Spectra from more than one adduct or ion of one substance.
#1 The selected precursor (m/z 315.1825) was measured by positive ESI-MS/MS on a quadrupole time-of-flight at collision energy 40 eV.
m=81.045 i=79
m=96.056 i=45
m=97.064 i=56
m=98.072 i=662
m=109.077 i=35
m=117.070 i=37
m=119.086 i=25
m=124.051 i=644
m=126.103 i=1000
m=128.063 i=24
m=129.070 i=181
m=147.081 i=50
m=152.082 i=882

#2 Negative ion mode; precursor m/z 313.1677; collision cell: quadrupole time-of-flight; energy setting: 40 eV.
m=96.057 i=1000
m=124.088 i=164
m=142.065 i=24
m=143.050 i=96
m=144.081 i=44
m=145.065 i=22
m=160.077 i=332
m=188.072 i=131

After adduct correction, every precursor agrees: 314.1752 from 315.1825 as [M+H]+, 314.1750 from 313.1677 as [M-H]-.
1. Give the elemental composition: C17H22N4O2
2. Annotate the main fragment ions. from the [M+H]+ precursor, 152.082 C7H10N3O+; 129.070 C10H9+; 126.103 C6H12N3+; 124.051 C5H6N3O+; 98.072 C4H8N3+
3. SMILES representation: CCn1ncc(C)c1NC(=O)NC1c2ccccc2CCC1O
4. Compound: rac-3-(1-ethyl-4-methyl-1H-pyrazol-5-yl)-1-[(1R,2S)-2-hydroxy-1,2,3,4-tetrahydronaphthalen-1-yl]urea
